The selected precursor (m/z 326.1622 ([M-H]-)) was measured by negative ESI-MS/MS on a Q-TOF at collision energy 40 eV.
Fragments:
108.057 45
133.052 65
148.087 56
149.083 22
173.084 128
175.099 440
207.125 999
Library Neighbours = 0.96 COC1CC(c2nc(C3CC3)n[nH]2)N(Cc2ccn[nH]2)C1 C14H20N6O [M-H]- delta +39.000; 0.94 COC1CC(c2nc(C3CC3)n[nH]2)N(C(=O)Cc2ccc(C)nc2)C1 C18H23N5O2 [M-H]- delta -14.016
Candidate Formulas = C17H21N5O2 (-0.1 ppm), C14H30FNO2S2 (-2.2 ppm), C11H27Cl2N7 (-3.1 ppm), C16H25NO6 (+3.9 ppm); 27 CHNOPSFCl formulas within 10 ppm
Formula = C17H21N5O2
Fragments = 207.125 C10H15N4O-; 175.099 C9H11N4-; 173.084 C9H9N4-; 148.087 C8H10N3-; 133.052 C6H5N4-
Smiles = COC1CC(c2nc(C3CC3)n[nH]2)N(C(=O)Cc2cccnc2)C1
